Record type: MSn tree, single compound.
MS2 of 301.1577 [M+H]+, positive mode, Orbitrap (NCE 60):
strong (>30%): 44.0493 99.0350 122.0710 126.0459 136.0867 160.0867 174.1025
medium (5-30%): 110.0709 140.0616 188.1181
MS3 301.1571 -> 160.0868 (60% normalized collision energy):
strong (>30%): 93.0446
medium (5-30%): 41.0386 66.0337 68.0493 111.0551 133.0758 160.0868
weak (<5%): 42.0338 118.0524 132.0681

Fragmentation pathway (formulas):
C15H18FN6+ -(C6H8FN3)-> C9H10N3+
Formula: C15H17FN6
Smiles: Cc1ccnc(N2CC3CN(c4ncncc4F)CC3C2)n1
